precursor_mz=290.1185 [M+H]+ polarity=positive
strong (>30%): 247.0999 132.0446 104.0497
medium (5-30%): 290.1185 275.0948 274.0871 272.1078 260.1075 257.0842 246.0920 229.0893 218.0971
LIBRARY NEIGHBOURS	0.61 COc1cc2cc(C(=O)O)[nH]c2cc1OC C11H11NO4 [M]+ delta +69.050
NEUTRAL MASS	289.1103
FORMULA	C19H15NO2
SMILES	COc1ccc2cc(C(=O)C=Cc3cccnc3)ccc2c1
INSTRUMENT	Orbitrap ID-X
COLLISION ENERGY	45% (normalized)
